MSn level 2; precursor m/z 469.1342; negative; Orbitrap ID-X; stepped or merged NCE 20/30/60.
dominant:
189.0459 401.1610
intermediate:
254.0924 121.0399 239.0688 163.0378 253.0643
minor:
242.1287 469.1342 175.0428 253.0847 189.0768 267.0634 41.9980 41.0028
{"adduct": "[M-H]-", "fragments": "253.0643 C11H13N2O3S-, 239.0688 C13H9N3O2-, 163.0378 C7H5N3O2-, 121.0399 C6H5N2O-", "formula": "C23H23FN4O4S", "smiles": "O=C(NCCn1nc(-c2ccc(F)cc2)ccc1=O)c1ccc(S(=O)(=O)N2CCCC2)cc1"}
